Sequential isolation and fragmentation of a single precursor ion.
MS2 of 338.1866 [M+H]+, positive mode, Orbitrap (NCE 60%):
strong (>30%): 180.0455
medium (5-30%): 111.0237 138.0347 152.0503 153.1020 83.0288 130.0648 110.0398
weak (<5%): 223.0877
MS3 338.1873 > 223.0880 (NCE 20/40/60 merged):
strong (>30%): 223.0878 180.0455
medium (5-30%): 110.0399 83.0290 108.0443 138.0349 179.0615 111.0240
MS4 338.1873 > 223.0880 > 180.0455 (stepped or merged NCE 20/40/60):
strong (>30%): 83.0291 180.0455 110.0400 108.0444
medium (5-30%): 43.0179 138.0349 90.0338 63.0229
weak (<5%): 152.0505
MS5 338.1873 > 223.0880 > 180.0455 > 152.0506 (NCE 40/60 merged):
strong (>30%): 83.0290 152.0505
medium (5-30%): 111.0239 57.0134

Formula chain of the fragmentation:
C17H25FN3O3+ -(C6H13NO)-> C11H12FN2O2+ -(C2H5N)-> C9H7FNO2+ -(CO)-> C8H7FNO+
Composition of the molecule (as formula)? C17H24FN3O3. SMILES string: CCC(CO)N1CCN(C(=O)c2cc(NC(C)=O)ccc2F)CC1.
